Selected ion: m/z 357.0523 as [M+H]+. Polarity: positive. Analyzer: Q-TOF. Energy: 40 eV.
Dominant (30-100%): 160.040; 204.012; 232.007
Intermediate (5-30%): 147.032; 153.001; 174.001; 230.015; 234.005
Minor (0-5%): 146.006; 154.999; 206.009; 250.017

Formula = C15H11F3N2O3S
Smiles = c1(-c2ccc3c(c2)OCO3)nc(C(=O)NC2CC2C(F)(F)F)cs1
